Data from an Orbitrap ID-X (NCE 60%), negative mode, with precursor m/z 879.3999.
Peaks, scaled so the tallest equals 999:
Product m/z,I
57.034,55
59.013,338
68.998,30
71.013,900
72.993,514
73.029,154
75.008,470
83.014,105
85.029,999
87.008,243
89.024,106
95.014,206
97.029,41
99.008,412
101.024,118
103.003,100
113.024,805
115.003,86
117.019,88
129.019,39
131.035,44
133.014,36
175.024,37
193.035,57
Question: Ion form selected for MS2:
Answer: [M-H]-
Question: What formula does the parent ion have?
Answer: C44H63O18-
Question: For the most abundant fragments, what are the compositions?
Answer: 113.024 C5H5O3-; 85.029 C4H5O2-; 75.008 C2H3O3-; 72.993 C2HO3-; 71.013 C3H3O2-
Question: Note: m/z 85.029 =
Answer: C4H5O2-
Question: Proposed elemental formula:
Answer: C44H64O18
Question: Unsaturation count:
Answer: 13
Question: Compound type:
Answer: Terpene glycosides
Question: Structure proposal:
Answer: CC(=O)OC1CC(C)(C(=O)O)CC2C3=CC(=O)C4C5(C)CCC(OC6OC(C(=O)O)C(O)C(O)C6OC6OC(C(=O)O)C(O)C(O)C6O)C(C)(C)C5CCC4(C)C3(C)CCC12C
Question: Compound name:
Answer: 22-Acetoxyglycyrrhizin
Question: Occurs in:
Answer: Glycyrrhiza inflata, Glycyrrhiza uralensis, among others
